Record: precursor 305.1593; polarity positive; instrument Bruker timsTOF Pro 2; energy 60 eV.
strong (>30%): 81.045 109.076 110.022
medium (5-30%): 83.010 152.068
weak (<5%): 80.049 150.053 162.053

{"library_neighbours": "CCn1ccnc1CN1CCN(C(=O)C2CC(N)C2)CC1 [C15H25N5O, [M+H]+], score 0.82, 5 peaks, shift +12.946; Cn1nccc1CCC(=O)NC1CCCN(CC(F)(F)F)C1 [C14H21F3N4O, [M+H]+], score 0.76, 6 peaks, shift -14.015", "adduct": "[M+H]+", "neutral_mass": "304.1511", "formula": "C13H19F3N4O", "fragments": "152.068 C6H9F3N+, 110.022 C3H3F3N+, 109.076 C6H9N2+, 83.010 C2H2F3+, 81.045 C4H5N2+", "name": "N-[(1-ethyl-1H-pyrazol-3-yl)methyl]-1-(2,2,2-trifluoroethyl)pyrrolidine-3-carboxamide", "smiles": "CCn1ccc(CNC(=O)C2CCN(CC(F)(F)F)C2)n1"}
